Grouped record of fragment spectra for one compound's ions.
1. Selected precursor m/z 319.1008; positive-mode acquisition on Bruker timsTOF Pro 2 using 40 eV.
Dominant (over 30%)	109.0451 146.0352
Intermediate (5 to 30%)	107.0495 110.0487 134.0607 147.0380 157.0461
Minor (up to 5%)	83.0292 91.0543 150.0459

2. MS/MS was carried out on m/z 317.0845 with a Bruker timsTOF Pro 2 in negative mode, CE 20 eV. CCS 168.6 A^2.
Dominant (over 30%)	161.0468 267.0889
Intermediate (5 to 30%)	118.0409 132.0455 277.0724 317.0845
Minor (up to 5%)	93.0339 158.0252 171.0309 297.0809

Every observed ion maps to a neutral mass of 318.0935 from 319.1008 as [M+H]+; 318.0918 from 317.0845 as [M-H]-.
So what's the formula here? C15H12F2N4O2. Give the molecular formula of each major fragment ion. from the [M+H]+ precursor, 157.0461 C8H7F2O+; 146.0352 C7H4N3O+; 109.0451 C7H6F+; 107.0495 C7H7O+; 91.0543 C7H7+. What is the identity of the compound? N-{[2-(difluoromethoxy)phenyl]methyl}pyrazolo[1,5-b]pyridazine-3-carboxamide. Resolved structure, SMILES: O=C(NCc1ccccc1OC(F)F)c1cnn2ncccc12.
